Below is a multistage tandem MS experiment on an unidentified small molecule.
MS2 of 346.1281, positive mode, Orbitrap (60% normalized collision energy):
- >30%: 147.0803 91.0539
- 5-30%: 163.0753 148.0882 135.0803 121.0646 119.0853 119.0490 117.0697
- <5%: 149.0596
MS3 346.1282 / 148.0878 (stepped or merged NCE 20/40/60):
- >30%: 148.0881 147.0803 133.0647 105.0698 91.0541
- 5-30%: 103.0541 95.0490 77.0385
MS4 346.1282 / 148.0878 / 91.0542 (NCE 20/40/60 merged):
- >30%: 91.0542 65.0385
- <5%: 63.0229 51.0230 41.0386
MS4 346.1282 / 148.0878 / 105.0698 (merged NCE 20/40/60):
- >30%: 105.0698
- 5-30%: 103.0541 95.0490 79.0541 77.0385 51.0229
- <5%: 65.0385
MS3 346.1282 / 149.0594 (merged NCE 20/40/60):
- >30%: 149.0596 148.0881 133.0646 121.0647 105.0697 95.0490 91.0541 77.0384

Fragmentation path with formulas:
C18H20NO6+, minus C8H8NO5 gives C10H12O+, minus C3H5O gives C7H7+
C18H20NO6+, minus C8H8NO5 gives C10H12O+, minus C2H3O gives C8H9+
C18H20NO6+, minus C9H11NO4 gives C9H9O2+
Give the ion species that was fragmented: [M+H]+
Proposed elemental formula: C18H19NO6
Structure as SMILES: C(=O)(NCc1cc2c(cc1OCC)CC(C)O2)c1ccc(C(=O)O)o1
